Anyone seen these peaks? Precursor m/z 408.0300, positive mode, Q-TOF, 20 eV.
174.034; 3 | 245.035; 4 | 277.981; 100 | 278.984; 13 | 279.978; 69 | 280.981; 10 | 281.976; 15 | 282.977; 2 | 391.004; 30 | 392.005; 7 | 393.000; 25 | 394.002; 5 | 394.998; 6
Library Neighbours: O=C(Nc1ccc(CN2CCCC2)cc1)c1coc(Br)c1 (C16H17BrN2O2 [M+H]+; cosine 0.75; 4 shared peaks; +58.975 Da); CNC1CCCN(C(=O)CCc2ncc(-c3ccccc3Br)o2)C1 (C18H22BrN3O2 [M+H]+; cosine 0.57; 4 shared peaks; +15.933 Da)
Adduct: [M+NH4]+
Candidate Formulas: C21H8Cl2N2O2 (-0.3 ppm), C13H12Cl2N4O4S (+1.4 ppm), C12H14F3O5PS2 (-2.7 ppm), C10H15ClF4O5S2 (-6.1 ppm); 228 CHNOPSFCl formulas within 10 ppm
Formula: C13H12Cl2N4O4S
Fragments: 391.004 C13H13Cl2N4O4S+; 277.981 C10H10Cl2NO2S+
Rdbe: 9
Groups: amide; sulfonamide; benzene ring; pyrrolidine; aryl chloride
Smiles: NC(=O)c1noc(C2CCCN2S(=O)(=O)c2c(Cl)cccc2Cl)n1
Name: 5-[1-(2,6-dichlorobenzenesulfonyl)pyrrolidin-2-yl]-1,2,4-oxadiazole-3-carboxamide
